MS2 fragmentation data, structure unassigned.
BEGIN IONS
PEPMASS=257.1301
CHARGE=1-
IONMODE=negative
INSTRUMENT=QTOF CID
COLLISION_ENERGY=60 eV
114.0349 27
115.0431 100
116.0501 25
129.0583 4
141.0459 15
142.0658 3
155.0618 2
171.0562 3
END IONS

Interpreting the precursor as [M-H]- gives M = 257.1301 + 1.0073, i.e. 258.1374 Da.
Searched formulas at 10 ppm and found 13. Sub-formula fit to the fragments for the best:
C8H18N8S -0.5 ppm, 70%
C6H20FN6O2P +1.7 ppm, 83%
C15H18N2O2 +2.1 ppm, 100%
C10H19ClN6 +5.4 ppm, 1%
C8H15FN8O +8.1 ppm, 85%
Record: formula C15H18N2O2; mass accuracy +2.1 ppm; RDBE 8; chosen by fragment support.
Observed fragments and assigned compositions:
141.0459 C9H5N2-, loss of C6H12O2
115.0431 C8H5N-, loss of C7H12NO2
114.0349 C8H4N-, loss of C7H13NO2
Compound: CC1(C)COCCN1C(=O)c1cccc2[nH]ccc12; Formula: C15H18N2O2
